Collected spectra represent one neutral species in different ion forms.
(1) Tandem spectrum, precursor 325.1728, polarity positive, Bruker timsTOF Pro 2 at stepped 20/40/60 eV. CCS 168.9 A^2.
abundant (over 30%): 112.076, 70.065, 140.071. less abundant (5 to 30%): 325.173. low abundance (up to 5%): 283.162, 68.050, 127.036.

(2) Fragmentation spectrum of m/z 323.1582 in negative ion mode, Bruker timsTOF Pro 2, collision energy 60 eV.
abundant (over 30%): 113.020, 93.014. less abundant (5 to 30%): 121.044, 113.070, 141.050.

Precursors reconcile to 324.1655 from 325.1728 as [M+H]+, 324.1655 from 323.1582 as [M-H]-.
Q: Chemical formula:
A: C17H22F2N2O2
Q: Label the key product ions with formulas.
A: from the [M-H]- precursor, 141.050 C8H7F2-, 113.070 C5H9N2O-, 113.020 C6H3F2-, 93.014 C6H2F-
Q: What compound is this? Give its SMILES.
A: C(Cc1ccc(F)c(F)c1)C(C)NC(=O)C1CCCN1C(C)=O
Q: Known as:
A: 1-acetyl-N-[4-(3,4-difluorophenyl)butan-2-yl]pyrrolidine-2-carboxamide
